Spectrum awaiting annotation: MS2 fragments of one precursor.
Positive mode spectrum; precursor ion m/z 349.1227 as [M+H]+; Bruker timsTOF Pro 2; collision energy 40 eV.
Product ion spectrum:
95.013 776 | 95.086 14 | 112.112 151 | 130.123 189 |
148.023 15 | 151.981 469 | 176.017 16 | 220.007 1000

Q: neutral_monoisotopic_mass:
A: 348.1144
Q: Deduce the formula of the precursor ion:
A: C17H21N2O4S+
Q: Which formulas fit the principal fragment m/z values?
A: 220.007 C10H6NO3S+; 151.981 C6H2NO2S+; 95.013 C5H3O2+
Q: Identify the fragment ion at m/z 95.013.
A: C5H3O2+
Q: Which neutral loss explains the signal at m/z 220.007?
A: C7H15NO
Q: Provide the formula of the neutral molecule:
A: C17H20N2O4S
Q: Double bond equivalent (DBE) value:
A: 9
Q: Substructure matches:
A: amide; morpholine; furan; thiophene
Q: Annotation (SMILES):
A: CC1CN(C(=O)c2ccsc2NC(=O)c2ccco2)CC(C)(C)O1
